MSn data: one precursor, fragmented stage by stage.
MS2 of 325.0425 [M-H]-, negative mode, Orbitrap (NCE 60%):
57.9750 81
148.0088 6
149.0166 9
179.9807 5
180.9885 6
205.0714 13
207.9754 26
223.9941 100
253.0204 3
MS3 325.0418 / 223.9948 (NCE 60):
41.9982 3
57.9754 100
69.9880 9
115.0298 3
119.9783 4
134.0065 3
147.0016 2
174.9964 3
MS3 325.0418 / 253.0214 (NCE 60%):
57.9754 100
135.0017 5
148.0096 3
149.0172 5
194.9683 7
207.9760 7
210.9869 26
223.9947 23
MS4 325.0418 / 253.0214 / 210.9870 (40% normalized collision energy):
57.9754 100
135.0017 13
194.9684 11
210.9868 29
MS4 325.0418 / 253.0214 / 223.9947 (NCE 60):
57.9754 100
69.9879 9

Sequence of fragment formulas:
C12H13N4O3S2-, minus C4H7NO2 gives C8H6N3OS2-
C12H13N4O3S2-, minus C3H4O2 gives C9H9N4OS2-, minus C2H4N gives C7H5N3OS2-
C12H13N4O3S2-, minus C3H4O2 gives C9H9N4OS2-, minus CH3N gives C8H6N3OS2-
FORMULA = C12H14N4O3S2
SMILES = CCOC(=O)N1CCc2c(sc3[nH]c(=S)n(N)c(=O)c23)C1
